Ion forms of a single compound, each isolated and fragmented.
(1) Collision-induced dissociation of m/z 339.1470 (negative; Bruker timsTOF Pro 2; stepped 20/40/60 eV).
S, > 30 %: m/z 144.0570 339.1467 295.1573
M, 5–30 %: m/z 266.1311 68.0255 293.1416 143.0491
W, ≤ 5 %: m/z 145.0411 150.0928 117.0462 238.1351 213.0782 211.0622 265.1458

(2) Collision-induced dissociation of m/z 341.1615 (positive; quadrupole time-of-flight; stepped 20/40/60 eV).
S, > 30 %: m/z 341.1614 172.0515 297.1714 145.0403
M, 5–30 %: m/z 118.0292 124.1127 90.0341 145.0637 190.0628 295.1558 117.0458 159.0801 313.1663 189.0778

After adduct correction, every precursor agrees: 340.1543 from 339.1470 as [M-H]-, 340.1542 from 341.1615 as [M+H]+.
Q: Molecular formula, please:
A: C18H20N4O3
Q: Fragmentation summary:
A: from the [M+H]+ precursor, 297.1714 C17H21N4O+, 172.0515 C9H6N3O+, 124.1127 C8H14N+, 118.0292 C7H4NO+, 90.0341 C6H4N+
Q: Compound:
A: 1-[4-(1H-1,2,4-triazol-1-yl)benzoyl]-octahydro-1H-indole-2-carboxylic acid
Q: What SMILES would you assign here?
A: O=C(O)C1CC2CCCCC2N1C(=O)c1ccc(-n2cncn2)cc1
